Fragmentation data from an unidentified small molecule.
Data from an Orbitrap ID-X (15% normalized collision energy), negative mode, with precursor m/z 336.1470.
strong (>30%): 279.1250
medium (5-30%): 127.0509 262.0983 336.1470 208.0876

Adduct [M-H]- -> M = 336.1470 + 1.0073 = 337.1543 Da
Candidate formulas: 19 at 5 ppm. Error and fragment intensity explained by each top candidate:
C10H21ClFN9O +0.3 ppm, 96%
C9H21FN9O2P +0.9 ppm, 100%
C18H19N5O2 +1.2 ppm, 100%
C10H23N7O4S +3.1 ppm, 100%
C13H20ClN9 +3.7 ppm, 96%
Tie-break: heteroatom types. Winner C18H19N5O2 (+1.2 ppm, RDBE 12); runner-up C10H23N7O4S needs more element kinds.
Fragment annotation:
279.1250 C16H15N4O-, loss of C2H3NO
262.0983 C16H12N3O-, loss of C2H6N2O
208.0876 C13H10N3-, loss of C5H8N2O2
127.0509 C5H7N2O2-, loss of C13H11N3
ID: CNC(=O)NCCC(=O)Nc1ccc(-n2ncc3ccccc32)cc1  FORMULA: C18H19N5O2
